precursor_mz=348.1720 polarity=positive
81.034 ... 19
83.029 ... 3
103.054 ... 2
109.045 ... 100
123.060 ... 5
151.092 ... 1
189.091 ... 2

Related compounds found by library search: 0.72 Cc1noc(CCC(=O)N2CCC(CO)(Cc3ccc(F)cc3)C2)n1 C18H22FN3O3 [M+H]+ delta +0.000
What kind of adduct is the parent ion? [M+H]+
Elemental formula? C18H22FN3O3
Ion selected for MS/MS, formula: C18H23FN3O3+
Peak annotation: 123.060 C8H8F+, 109.045 C7H6F+, 81.034 C5H5O+
Which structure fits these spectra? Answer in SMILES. c1ccc(CNC(=O)NCC(=O)NCC(C)(C)c2ccccc2F)o1
Which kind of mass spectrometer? Bruker timsTOF Pro 2
Which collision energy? 60 eV
CCS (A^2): 184.2
